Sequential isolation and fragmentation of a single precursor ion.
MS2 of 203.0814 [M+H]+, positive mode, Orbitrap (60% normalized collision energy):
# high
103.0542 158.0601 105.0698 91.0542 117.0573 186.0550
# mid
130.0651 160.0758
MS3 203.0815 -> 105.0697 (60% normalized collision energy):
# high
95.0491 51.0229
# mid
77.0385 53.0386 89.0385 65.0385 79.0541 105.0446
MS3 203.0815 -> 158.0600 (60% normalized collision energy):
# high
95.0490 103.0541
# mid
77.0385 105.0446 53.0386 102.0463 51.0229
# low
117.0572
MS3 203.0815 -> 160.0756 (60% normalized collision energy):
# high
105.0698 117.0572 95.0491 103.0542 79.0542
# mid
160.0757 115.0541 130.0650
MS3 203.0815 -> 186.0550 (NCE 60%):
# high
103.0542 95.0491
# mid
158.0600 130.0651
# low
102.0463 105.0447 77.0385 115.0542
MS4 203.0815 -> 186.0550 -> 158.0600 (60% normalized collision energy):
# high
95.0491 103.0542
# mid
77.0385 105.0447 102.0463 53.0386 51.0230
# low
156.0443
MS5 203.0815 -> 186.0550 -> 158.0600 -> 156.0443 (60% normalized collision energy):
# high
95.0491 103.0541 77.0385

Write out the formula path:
C11H11N2O2+ -(CH3NO)-> C10H8NO+
C11H11N2O2+ -(CHNO)-> C10H10NO+
C11H11N2O2+ -(H3N)-> C11H8NO2+ -(CO)-> C10H8NO+ -(H2)-> C10H6NO+
Give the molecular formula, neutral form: C11H10N2O2. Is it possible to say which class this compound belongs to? Organic oxygen compounds > Organooxygen compounds > Ethers. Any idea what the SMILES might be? Cc1cccc(Oc2cnc(=O)[nH]c2)c1. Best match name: Tolimidone.
